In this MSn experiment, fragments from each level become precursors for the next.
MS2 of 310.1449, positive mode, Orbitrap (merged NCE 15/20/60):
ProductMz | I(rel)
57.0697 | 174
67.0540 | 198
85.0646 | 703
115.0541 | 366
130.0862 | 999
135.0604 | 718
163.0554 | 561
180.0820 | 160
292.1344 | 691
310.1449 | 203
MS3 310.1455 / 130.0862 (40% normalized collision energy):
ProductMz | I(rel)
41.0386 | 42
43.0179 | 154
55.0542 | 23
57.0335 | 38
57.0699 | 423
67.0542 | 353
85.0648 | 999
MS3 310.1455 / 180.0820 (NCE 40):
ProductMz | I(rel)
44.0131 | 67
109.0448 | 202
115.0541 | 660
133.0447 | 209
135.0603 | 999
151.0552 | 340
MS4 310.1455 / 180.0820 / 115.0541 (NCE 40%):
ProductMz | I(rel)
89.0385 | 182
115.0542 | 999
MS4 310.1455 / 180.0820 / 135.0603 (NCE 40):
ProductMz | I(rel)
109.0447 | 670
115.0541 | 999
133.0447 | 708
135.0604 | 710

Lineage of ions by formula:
C16H21FNO4+, minus C10H9FO2 gives C6H12NO2+
C16H21FNO4+, minus C6H10O3 gives C10H11FNO+, minus CH4FNO gives C9H7+
C16H21FNO4+, minus C6H10O3 gives C10H11FNO+, minus CH3NO gives C9H8F+
- Selected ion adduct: [M+H]+
- Molecular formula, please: C16H20FNO4
- What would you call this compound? 2-[(3-fluorophenyl)methyl]-3-[(oxan-2-yl)formamido]propanoic acid
- Inferred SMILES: O=C(O)C(CNC(=O)C1CCCCO1)Cc1cccc(F)c1
